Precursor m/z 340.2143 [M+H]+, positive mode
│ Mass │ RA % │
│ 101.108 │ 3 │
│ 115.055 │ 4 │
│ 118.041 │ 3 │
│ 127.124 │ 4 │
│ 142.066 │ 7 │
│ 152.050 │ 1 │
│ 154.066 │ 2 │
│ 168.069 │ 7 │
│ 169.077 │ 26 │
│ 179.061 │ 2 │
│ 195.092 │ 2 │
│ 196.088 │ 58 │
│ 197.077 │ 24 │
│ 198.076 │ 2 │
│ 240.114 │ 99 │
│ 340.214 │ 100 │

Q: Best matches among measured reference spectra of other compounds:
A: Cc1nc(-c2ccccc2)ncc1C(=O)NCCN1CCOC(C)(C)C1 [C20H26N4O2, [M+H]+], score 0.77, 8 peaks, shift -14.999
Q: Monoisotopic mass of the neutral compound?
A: 339.2059
Q: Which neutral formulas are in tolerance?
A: C16H26FN5O2 (-0.1 ppm), C15H33NO5S (-2.7 ppm), C19H25N5O (+3.3 ppm), C15H30FNO6 (+3.9 ppm), C14H25F4N5 (+7.1 ppm); 20 CHNOPSFCl formulas within 10 ppm
Q: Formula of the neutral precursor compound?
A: C19H25N5O
Q: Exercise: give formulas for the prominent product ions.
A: 240.114 C14H14N3O+, 196.088 C12H10N3+, 169.077 C11H9N2+, 168.069 C11H8N2+, 127.124 C7H15N2+
Q: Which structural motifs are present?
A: amide; tertiary amine; benzene ring; pyridine; piperazine
Q: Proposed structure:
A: CN1CCN(CCNC(=O)c2ccnc(-c3ccccc3)c2N)CC1
Q: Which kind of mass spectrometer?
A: Bruker timsTOF Pro 2
Q: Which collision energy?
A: stepped 20/40/60 eV
Q: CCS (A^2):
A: 189.9
